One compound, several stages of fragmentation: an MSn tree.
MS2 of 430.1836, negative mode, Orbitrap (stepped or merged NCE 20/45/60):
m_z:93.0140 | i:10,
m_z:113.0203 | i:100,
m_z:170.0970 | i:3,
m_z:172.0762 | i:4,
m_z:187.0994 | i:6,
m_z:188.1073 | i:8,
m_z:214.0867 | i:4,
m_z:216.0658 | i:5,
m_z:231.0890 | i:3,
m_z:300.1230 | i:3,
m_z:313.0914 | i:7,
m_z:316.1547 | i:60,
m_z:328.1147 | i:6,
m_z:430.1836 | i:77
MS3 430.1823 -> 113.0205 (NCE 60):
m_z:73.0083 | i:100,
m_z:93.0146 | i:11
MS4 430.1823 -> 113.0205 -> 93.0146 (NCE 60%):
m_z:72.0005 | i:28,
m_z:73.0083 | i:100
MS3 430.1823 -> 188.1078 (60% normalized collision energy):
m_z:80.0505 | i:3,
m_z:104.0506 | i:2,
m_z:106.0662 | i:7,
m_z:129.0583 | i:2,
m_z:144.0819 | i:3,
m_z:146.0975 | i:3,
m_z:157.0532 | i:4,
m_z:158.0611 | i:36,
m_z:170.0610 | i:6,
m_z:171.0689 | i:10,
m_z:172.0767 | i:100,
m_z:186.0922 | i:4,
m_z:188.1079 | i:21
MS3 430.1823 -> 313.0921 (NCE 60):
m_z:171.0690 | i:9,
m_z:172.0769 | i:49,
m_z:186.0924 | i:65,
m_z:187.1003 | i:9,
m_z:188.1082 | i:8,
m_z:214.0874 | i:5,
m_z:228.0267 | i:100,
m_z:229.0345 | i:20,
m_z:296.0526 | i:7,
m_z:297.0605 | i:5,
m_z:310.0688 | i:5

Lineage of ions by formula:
C24H26F2NO4- -(C18H23NO4)-> C6H3F2- -(FH)-> C6H2F-
C24H26F2NO4- -(C12H12F2O3)-> C12H14NO-
C24H26F2NO4- -(C6H13O2)-> C18H13F2NO2-
ADDUCT: [M-H]-
FORMULA: C24H27F2NO4
SMILES: CC1=C(C(=O)OCC2CCCO2)C(c2ccc(F)c(F)c2)C2=C(CC(C)(C)CC2=O)N1
